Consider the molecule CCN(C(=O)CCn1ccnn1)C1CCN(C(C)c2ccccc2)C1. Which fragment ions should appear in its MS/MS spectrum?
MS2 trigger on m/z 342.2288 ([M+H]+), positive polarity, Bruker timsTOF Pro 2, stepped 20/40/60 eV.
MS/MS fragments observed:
INTENSE:
105.070, 169.134, 238.167, 342.229
MODERATE:
70.065, 77.039, 79.054, 98.097, 103.054, 115.123, 123.092, 141.103, 273.196
FAINT:
95.061, 113.071, 124.076
Collision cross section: 177.1
